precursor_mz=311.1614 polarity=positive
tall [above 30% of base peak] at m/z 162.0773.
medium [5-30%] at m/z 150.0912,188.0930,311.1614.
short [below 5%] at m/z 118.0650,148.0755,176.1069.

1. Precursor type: [M+H]+
2. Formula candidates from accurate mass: C16H18N6O (-0.3 ppm), C12H23FN2O6 (+0.4 ppm), C21H20F2 (+2.6 ppm), C15H22F4O2 (-4.7 ppm); 18 CHNOPSFCl formulas within 5 ppm
3. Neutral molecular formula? C16H18N6O
4. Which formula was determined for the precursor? C16H19N6O+
5. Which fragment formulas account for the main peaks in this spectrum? 188.0930 C9H10N5+; 162.0773 C7H8N5+; 150.0912 C9H12NO+
6. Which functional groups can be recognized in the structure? methoxy; aniline nitrogen; nitrile; benzene ring; piperazine; pyrimidine
7. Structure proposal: COc1ccccc1N1CCN(c2ncc(C#N)c(N)n2)CC1
8. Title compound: 4-amino-2-[4-(2-methoxyphenyl)-1-piperazinyl]-5-pyrimidinecarbonitrile
9. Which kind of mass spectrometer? Orbitrap ID-X
10. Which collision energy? NCE 30%
